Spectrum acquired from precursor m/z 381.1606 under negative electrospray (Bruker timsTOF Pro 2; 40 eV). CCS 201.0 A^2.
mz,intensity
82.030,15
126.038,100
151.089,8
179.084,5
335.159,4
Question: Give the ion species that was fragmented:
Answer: [M+HCOO]-
Question: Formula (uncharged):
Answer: C16H24N4O2S
Question: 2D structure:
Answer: CC(C)c1csc(CNC(=O)NCC2CC(=O)N(C3CC3)C2)n1
